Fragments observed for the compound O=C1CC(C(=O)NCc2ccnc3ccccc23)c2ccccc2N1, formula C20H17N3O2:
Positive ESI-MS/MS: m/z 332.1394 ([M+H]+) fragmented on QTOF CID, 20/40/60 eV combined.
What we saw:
large, >30% | 128.0502 [C9H6N+] 146.0607 [C9H8NO+] 332.1396 [C20H18N3O2+]
medium, 5-30% | 115.0548 [C9H7+] 130.0657 [C9H8N+] 142.0658 [C10H8N+] 143.0730 [C10H9N+] 157.0764 [C10H9N2+] 158.0846 [C10H10N2+] 159.0918 [C10H11N2+]
small, <5% | 91.0547 [C7H7+] 101.0391 [C8H5+] 118.0655 [C8H8N+]
